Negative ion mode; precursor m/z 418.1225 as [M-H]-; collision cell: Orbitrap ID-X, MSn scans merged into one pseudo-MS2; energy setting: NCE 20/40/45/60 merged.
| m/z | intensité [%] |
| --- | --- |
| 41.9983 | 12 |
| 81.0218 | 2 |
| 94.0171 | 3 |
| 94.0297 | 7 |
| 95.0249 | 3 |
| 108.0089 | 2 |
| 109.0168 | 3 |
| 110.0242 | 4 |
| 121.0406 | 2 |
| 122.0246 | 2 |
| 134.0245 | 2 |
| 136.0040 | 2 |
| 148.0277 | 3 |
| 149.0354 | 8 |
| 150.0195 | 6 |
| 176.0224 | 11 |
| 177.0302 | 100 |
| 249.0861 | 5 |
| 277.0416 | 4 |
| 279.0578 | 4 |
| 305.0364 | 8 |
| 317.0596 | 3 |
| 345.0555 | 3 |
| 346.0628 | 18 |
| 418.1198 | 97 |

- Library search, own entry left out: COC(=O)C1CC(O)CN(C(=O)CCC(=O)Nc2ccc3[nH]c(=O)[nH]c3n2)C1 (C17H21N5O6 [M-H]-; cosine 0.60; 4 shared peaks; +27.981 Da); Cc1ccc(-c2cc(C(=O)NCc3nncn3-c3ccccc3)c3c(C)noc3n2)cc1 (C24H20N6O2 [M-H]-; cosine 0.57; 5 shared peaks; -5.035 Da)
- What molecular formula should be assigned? C20H19F2N3O5
- Which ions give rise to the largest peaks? 177.0302 C8H5N2O3-; 176.0224 C8H4N2O3-; 150.0195 C7H4NO3-; 149.0354 C7H5N2O2-; 148.0277 C7H4N2O2-; 110.0242 C5H4NO2-; 94.0297 C5H4NO-; 41.9983 CNO-
- Double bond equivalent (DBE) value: 12
- Ontology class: Pyridinecarboxylic acids and derivatives
- What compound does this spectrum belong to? Dolutegravir
- Identify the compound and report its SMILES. CC1CCOC2Cn3cc(C(=O)NCc4ccc(F)cc4F)c(=O)c(O)c3C(=O)N12
